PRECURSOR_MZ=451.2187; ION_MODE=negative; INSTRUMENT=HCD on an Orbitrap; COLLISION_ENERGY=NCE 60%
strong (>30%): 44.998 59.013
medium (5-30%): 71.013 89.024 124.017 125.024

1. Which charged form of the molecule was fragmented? [M+HCOO]-
2. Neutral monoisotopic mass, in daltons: 406.2203
3. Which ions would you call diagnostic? 59.013 = acetate or sugar cross-ring ion
4. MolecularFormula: C19H34O9
5. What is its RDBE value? 3
6. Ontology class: Lipids and lipid-like molecules > Prenol lipids > Terpene glycosides
7. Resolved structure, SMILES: CC(O)C=CC1(O)C(C)C(OC2OC(CO)C(O)C(O)C2O)C(O)CC1(C)C
8. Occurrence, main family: Annonaceae
